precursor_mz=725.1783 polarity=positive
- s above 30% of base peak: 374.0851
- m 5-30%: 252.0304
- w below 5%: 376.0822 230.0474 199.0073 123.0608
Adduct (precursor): [2M+Na]+. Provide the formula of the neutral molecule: C17H18FNO4S. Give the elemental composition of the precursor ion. C34H36F2N2NaO8S2+. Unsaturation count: 9. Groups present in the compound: sulfonamide; benzene ring; aryl fluoride. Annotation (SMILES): CC(c1ccc(F)cc1)N(C)S(=O)(=O)c1ccc2c(c1)OCCO2. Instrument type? Bruker timsTOF Pro 2. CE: 60 eV. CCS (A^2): 262.6.
